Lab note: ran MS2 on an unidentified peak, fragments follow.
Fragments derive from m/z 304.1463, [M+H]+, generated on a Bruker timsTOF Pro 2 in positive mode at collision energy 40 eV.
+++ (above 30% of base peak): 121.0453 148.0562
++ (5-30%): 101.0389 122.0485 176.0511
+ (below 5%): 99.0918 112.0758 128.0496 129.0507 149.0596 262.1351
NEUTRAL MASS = 303.1383
FORMULA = C16H18FN3O2
RDBE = 9
GROUPS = amide; tertiary amine; benzene ring; piperazine; aryl fluoride
SMILES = CC(=O)N1CCN(Cc2coc(-c3cccc(F)c3)n2)CC1
